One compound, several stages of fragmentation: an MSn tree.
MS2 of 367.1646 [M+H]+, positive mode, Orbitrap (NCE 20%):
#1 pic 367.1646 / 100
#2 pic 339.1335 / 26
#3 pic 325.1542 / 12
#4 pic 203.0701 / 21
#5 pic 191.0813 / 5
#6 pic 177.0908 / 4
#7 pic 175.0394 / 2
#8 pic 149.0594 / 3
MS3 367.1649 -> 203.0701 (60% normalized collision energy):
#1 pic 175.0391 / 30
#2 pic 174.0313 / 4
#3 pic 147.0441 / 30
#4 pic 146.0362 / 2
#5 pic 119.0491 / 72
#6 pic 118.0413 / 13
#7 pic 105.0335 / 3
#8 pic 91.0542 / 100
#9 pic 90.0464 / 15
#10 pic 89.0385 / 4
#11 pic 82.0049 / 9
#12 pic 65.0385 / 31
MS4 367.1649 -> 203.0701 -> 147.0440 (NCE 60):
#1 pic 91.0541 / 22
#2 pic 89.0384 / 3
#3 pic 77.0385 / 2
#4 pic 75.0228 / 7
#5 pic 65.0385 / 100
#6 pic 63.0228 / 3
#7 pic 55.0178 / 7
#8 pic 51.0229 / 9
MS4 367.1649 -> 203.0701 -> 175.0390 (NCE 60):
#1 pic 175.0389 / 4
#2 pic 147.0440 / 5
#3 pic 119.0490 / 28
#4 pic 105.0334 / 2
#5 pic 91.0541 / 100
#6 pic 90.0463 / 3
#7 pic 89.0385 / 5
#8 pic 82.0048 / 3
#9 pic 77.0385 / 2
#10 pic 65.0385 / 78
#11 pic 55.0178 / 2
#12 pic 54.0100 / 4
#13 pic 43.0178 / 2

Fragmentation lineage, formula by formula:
C21H23N2O4+ -(C9H12N2O)-> C12H11O3+ -(C3H4O)-> C9H7O2+
C21H23N2O4+ -(C9H12N2O)-> C12H11O3+ -(C2H4)-> C10H7O3+
Which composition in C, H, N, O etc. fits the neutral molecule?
C21H22N2O4
What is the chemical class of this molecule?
Benzenoids > Benzene and substituted derivatives > Anilides
In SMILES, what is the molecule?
CCOc1ccc2oc(C)c(C(=O)Nc3ccc(N(C)C(C)=O)cc3)c2c1
Identify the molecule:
5-ETHOXY-2-METHYL-N-[4-(N-METHYLACETAMIDO)PHENYL]-1-BENZOFURAN-3-CARBOXAMIDE
